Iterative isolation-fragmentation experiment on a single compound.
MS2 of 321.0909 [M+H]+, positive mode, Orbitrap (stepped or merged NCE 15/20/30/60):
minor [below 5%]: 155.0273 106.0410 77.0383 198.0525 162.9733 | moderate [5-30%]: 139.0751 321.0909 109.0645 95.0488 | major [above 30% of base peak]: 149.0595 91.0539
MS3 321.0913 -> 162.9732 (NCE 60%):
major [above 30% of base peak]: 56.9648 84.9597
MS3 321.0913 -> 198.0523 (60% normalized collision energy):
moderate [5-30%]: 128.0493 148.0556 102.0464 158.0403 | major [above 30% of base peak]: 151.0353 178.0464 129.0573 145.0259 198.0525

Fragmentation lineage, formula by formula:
C15H17N2O4S+ -(C8H16NO2)-> C7HNO2S+
1. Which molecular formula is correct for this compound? C15H16N2O4S
2. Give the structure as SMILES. O(C)c1cc(C(=O)NCc2nc(C)c(C(=O)O)s2)ccc1C
